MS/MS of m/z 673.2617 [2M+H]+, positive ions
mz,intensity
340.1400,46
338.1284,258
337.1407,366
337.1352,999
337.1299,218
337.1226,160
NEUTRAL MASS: 336.1256
FORMULA: C15H20N4O3S
PRECURSOR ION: C30H41N8O6S2+
RDBE: 8
INSTRUMENT: Bruker timsTOF Pro 2
COLLISION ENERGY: 20 eV
